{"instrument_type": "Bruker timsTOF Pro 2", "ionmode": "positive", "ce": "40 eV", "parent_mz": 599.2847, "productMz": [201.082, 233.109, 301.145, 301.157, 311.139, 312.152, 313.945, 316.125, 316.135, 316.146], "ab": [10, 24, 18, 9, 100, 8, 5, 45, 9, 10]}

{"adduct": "[2M+Na]+", "formula": "C16H20N2O3"}
